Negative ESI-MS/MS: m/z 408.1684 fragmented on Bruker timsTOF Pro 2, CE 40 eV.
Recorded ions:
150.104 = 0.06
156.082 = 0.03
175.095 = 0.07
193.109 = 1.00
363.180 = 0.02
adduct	[M-H]-
candidate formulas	C21H23N5O4 (+1.6 ppm), C21H23F4N3O (-5.0 ppm), C16H26ClF6N3 (+9.1 ppm); 109 CHNOPSFCl formulas within 10 ppm
formula	C21H23N5O4
precursor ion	C21H22N5O4-
smiles	NC(=O)c1cc(C2CCCN(C(=O)CCCN3C(=O)c4ccccc4C3=O)C2)n[nH]1
